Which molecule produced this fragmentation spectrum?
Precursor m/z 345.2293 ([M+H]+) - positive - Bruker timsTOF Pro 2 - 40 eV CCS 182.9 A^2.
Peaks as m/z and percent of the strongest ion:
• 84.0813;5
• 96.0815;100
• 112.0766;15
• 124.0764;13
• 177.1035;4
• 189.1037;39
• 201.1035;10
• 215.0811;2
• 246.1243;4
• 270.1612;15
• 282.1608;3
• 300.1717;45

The [M+H]+ assignment implies a neutral mass of 345.2293 - 1.0073 = 344.2220 Da.
There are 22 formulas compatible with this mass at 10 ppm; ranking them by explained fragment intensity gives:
C19H28N4O2 +2.3 ppm, 98%
C14H29ClN8 +4.8 ppm, 83%
C12H25FN10O +6.8 ppm, 79%
C16H29FN4O3 -1.0 ppm, 70%
C17H33N2O3P -2.5 ppm, 70%
The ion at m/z 112.0766 discriminates the candidates: C19H28N4O2 gives C6H10NO+, while C14H29ClN8 offers no subformula.
Preferred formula C19H28N4O2 -- +2.3 ppm, RDBE 8, strongest fragment support.
Assign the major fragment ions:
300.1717 C17H22N3O2+, loss of dimethylamine or ethylamine (C2H7N)
270.1612 C16H20N3O+, loss of C3H9NO
246.1243 C13H16N3O2+, loss of C6H13N
201.1035 C12H13N2O+, loss of C7H16N2O
189.1037 C11H13N2O+, loss of C8H16N2O
124.0764 C7H10NO+, loss of C12H19N3O
112.0766 C6H10NO+, loss of C13H19N3O
96.0815 C6H10N+, loss of C13H19N3O2
84.0813 C5H10N+, loss of C14H19N3O2; tetrahydropyridinium (piperidine type)
Pieces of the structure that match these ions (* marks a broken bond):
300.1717 *C1CCCN(CC(=O)Nc2cccc(N3CCCC3=O)c2)C1
124.0764 *C(=O)CN1CCCC(*)C1
96.0815 *CN1CCCC(*)C1
We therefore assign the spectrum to CN(C)C1CCCN(CC(=O)Nc2cccc(N3CCCC3=O)c2)C1, a compound of formula C19H28N4O2.
